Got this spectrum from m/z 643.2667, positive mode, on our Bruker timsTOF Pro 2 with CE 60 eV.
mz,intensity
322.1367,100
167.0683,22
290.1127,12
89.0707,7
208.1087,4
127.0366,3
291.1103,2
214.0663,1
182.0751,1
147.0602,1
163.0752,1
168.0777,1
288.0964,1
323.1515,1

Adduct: [2M+H]+
Formula: C16H17F2N3O2
Rdbe: 9
Name: 6-[2-(2,4-difluorophenyl)pyrrolidin-1-yl]-2-(methoxymethyl)pyrimidin-4-ol
Smiles: COCc1nc(O)cc(N2CCCC2c2ccc(F)cc2F)n1
